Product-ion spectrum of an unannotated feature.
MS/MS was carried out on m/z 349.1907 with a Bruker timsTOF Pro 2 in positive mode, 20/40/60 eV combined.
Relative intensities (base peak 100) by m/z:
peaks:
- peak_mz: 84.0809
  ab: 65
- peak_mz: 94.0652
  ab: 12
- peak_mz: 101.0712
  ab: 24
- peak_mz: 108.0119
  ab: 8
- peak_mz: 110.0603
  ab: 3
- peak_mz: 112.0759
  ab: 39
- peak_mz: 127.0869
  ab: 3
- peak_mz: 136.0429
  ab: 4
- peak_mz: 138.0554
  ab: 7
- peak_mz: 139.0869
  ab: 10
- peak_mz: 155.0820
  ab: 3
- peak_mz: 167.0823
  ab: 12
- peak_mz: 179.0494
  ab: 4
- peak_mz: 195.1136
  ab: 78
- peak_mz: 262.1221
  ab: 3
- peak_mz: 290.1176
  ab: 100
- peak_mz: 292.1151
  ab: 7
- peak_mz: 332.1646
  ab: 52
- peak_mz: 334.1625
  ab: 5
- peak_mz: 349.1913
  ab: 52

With [M+H]+ as the ion type, we get M = 349.1907 - 1.0073 = 348.1834.
Elemental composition C14H28N4O4S (+0.9 ppm, RDBE 3), picked from 40 formulas within 10 ppm.
Annotated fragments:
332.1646 C14H26N3O4S+, loss of ammonia (H3N)
290.1176 C11H20N3O4S+, loss of C3H9N
195.1136 C10H15N2O2+, loss of C4H14N2O2S
112.0759 C6H10NO+, loss of C8H19N3O3S
84.0809 C5H10N+, loss of C9H19N3O4S; tetrahydropyridinium (piperidine type)
Give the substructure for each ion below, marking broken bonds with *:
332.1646 *C(=O)N1CCCC(C(=O)NCCCN(C(C)C)S(C)(=O)=O)C1
290.1176 *C(=O)N1CCCC(C(=O)NCCCN(*)S(C)(=O)=O)C1
195.1136 *CCCNC(=O)C1CCCN(C(*)=O)C1
Taken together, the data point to N3-{3-[N-(propan-2-yl)methanesulfonamido]propyl}piperidine-1,3-dicarboxamide (C14H28N4O4S; CC(C)N(CCCNC(=O)C1CCCN(C(N)=O)C1)S(C)(=O)=O).
